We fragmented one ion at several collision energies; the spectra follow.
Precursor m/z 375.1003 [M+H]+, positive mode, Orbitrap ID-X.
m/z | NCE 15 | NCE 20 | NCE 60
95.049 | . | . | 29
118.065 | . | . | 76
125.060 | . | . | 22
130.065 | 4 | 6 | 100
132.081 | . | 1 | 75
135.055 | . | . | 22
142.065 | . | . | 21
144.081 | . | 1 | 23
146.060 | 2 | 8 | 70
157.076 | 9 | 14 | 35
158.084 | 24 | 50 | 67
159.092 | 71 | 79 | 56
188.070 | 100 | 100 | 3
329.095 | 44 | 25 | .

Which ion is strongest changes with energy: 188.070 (C11H10NO2+) at the low end, 130.065 (C9H8N+) at the high end.
FRAGMENTS	329.095 C17H17N2O3S+, 188.070 C11H10NO2+, 159.092 C10H11N2+, 158.084 C10H10N2+, 157.076 C10H9N2+, 144.081 C10H10N+, 142.065 C10H8N+, 132.081 C9H10N+
FORMULA	C18H18N2O5S
SMILES	COc1ccc(S(=O)(=O)NC(Cc2c[nH]c3ccccc23)C(=O)O)cc1
